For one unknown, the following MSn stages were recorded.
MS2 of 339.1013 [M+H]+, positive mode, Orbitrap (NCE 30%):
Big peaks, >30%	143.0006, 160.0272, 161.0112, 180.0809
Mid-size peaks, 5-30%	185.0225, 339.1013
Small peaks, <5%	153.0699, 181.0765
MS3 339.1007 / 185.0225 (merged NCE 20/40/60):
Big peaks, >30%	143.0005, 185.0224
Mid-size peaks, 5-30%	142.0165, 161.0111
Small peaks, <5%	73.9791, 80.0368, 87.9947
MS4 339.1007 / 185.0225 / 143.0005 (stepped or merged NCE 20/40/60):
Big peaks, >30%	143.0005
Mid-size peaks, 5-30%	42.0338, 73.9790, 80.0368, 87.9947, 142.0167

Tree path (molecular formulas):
C18H16ClN4O+, minus C12H10 gives C6H6ClN4O+, minus CH2N2 gives C5H4ClN2O+
Q: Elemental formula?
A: C18H15ClN4O
Q: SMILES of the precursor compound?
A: Cn1cc(Cl)c(C(=O)NN=Cc2ccc3c4c(cccc24)CC3)n1
Q: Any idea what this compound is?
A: 4-chloro-N'-(1,2-dihydro-5-acenaphthylenylmethylene)-1-methyl-1H-pyrazole-3-carbohydrazide
